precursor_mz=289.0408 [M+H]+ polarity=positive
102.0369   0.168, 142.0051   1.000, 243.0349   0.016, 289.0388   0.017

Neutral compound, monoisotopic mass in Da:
288.0335
Suggest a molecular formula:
C11H13ClN2O3S
Name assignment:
3-(4-chloro-1-methyl-1H-pyrrole-2-amido)thiolane-3-carboxylic acid
Structure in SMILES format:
Cn1cc(Cl)cc1C(=O)NC1(C(=O)O)CCSC1
MS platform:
Orbitrap ID-X
Collision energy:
NCE 20
